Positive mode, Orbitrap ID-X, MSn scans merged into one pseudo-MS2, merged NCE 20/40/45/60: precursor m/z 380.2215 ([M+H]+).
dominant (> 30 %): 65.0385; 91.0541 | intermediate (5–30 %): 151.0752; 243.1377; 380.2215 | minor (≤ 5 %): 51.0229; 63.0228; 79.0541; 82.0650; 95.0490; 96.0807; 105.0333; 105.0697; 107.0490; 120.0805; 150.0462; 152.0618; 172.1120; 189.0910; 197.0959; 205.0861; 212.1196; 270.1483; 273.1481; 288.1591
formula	C24H29NO3
precursor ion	C24H30NO3+
diagnostic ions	107.0490 = hydroxybenzyl; 91.0541 = benzyl/tropylium
class	Organoheterocyclic compounds > Piperidines > Benzylpiperidines
smiles	O(C)c1cc2c(cc1OC)C(=O)C(CC1CCN(Cc3ccccc3)CC1)C2
name	donepezil
